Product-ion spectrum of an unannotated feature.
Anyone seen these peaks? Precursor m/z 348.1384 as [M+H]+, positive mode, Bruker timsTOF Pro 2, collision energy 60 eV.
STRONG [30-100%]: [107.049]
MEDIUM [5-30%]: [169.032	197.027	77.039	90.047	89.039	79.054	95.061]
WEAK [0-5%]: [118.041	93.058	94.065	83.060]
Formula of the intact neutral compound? C17H21N3O3S. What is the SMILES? Cc1ccc(S(C)(=O)=O)cc1C(=O)N1CCCC1c1cnn(C)c1.
